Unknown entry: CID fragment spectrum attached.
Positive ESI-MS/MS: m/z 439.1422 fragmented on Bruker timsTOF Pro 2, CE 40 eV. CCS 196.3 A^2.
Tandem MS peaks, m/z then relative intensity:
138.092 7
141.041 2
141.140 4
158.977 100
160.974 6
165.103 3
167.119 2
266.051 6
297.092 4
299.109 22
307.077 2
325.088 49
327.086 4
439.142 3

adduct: [M+H]+
neutral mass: 438.1338
precursor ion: C19H25Cl2N6O2+
fragments: 325.088 C16H19Cl2N2O+; 299.109 C15H21Cl2N2+; 266.051 C14H14Cl2N+; 158.977 C7H5Cl2+; 138.092 C8H12NO+
formula: C19H24Cl2N6O2
groups: tertiary amine; urea; benzene ring; piperidine; pyrrolidine; aryl chloride
smiles: O=C(NCc1n[nH]c(=O)[nH]1)N1CCCC2(CCN(Cc3ccc(Cl)c(Cl)c3)C2)C1
